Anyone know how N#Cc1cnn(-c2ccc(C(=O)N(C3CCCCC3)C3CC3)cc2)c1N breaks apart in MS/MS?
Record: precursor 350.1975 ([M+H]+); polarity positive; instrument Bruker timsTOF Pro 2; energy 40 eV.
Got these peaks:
118.053 38
129.045 25
155.061 32
156.056 226 C9H6N3+
183.067 187 C10H7N4+
184.064 32
211.062 999 C11H7N4O+
CCS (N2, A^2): 193.7
